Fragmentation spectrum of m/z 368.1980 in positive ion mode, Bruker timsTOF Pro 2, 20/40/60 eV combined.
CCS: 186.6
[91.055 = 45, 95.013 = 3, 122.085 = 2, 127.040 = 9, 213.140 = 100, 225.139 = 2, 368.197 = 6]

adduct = [M+H]+
neutral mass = 367.1896
formula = C21H25N3O3
diagnostic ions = 91.055 = benzyl/tropylium
smiles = COC(=O)C1(C(=O)N2CC(C)(C)C2c2nccn2Cc2ccccc2)CC1
